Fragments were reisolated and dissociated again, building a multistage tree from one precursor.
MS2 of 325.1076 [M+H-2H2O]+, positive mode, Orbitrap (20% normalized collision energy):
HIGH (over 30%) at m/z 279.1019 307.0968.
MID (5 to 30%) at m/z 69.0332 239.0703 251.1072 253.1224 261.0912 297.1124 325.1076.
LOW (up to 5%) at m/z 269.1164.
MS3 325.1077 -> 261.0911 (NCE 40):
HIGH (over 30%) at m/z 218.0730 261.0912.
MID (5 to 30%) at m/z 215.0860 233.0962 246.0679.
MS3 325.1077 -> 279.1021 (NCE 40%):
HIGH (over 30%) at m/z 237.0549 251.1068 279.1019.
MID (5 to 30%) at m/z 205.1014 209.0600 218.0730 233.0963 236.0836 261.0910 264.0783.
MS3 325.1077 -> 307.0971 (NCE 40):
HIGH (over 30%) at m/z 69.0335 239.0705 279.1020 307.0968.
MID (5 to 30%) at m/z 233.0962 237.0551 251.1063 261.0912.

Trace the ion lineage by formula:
C19H17O5+ -(CH2O2)-> C18H15O3+
C19H17O5+ -(H2O)-> C19H15O4+
Q: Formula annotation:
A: C19H20O7
Q: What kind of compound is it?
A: Benzenoids > Tetralins
Q: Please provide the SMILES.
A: CC1CC(=O)C2C(O)(C1)CC(O)C13OC21C(=O)c1cccc(O)c1C3O
